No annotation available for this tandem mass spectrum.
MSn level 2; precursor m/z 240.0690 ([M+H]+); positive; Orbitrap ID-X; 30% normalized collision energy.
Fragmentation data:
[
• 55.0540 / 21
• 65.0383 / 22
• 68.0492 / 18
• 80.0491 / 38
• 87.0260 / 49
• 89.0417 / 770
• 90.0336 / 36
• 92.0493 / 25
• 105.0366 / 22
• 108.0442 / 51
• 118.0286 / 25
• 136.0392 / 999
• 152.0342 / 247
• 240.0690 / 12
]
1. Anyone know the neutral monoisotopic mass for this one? 239.0616
2. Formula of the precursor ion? C11H14NO3S+
3. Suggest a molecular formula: C11H13NO3S
4. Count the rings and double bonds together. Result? 6
5. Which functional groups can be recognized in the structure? carboxylic acid, benzene ring
6. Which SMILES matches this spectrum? O=S1(=Nc2cccc(C(=O)O)c2)CCCC1
